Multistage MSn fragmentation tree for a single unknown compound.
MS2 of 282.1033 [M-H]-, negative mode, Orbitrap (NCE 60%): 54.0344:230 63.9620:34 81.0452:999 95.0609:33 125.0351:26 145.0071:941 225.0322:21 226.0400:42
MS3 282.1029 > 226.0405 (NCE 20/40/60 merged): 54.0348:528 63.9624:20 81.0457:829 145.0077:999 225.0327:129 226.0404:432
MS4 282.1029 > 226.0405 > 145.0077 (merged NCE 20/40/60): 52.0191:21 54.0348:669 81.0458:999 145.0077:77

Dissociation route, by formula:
C11H16N5O2S- -(C4H8)-> C7H8N5O2S- -(C3H3N3)-> C4H5N2O2S-
Formula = C11H17N5O2S
Smiles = Cn1nccc1S(=O)(=O)Nc1cnn(C(C)(C)C)c1
